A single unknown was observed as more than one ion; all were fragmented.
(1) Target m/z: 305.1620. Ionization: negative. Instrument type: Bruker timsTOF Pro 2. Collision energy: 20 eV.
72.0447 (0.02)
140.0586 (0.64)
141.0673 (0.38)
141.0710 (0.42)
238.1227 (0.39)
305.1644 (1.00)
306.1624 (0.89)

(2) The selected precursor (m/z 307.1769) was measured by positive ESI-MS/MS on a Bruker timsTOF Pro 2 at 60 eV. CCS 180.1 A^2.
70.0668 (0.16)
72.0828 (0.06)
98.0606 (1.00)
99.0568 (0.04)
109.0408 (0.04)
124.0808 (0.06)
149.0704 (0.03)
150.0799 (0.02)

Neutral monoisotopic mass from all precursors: 306.1693 from 305.1620 as [M-H]-, 306.1696 from 307.1769 as [M+H]+.
MolecularFormula: C15H22N4O3. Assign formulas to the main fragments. from the [M+H]+ precursor, 109.0408 C5H5N2O+; 99.0568 C4H7N2O+; 98.0606 C5H8NO+; 72.0828 C4H10N+; 70.0668 C4H8N+. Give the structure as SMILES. CC(C)C(NC(=O)C1CCCC(=O)N1)c1nc(C2CC2)no1.
